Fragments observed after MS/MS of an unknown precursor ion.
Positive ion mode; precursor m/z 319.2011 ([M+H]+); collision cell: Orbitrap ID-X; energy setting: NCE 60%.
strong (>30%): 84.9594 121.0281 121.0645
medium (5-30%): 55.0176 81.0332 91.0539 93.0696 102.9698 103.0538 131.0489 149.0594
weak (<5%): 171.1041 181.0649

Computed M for [M+H]+: 319.2011 - 1.0073 = 318.1938
Candidates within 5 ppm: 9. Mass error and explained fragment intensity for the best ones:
C12H27N6O2P +1.6 ppm, 48%
C18H26N2O3 -1.6 ppm, 81%
C11H23FN8O2 +3.2 ppm, 46%
C11H26N8OS -3.8 ppm, 45%
Formula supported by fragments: C18H26N2O3, -1.6 ppm, RDBE 7.
Peak-by-peak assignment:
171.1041 C12H13N+, loss of C6H14NO3
149.0594 C9H9O2+, loss of C9H18N2O
131.0489 C9H7O+, loss of C9H20N2O2
121.0281 C7H5O2+, loss of C11H22N2O
93.0696 C7H9+, loss of C11H18N2O3
91.0539 C7H7+, loss of C11H20N2O3; benzyl/tropylium
81.0332 C5H5O+, loss of C13H22N2O2
55.0176 C3H3O+, loss of C15H24N2O2
Each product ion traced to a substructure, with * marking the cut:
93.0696 *Cc1ccccc1
91.0539 *Cc1ccccc1
So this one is N-BENZYL 1-BOC-PIPERIDINE-4-CARBOXAMIDE, C18H26N2O3, with SMILES CC(C)(C)OC(=O)N1CCC(C(=O)NCc2ccccc2)CC1.
